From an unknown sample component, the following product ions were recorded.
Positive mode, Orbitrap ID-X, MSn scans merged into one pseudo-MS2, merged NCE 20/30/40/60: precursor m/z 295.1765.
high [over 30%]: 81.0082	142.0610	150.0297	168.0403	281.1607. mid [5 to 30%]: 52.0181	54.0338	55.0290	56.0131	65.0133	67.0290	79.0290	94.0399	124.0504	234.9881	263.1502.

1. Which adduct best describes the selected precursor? [M+H]+
2. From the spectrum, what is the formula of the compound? C14H22N4O3
3. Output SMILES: n1c(C(=O)OC)cc(NC(=O)NCC2(C(C)C)CC2)n1C
